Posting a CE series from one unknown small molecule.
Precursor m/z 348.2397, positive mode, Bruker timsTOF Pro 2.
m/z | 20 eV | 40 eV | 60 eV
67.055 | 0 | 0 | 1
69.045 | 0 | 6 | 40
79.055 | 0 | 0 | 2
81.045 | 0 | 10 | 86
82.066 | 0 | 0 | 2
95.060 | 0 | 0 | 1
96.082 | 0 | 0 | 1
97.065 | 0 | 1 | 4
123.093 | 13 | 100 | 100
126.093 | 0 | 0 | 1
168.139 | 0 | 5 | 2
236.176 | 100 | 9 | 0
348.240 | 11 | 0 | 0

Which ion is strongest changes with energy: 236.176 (C13H22N3O+) at the low end, 123.093 (C7H11N2+) at the high end.
1. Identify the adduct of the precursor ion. [M+H]+
2. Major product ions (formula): 236.176 C13H22N3O+; 123.093 C7H11N2+; 81.045 C4H5N2+; 69.045 C3H5N2+
3. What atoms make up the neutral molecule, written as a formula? C18H29N5O2
4. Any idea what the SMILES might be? CC(CCn1cccn1)NC(c1nc(C(C)C)no1)C1CCOCC1
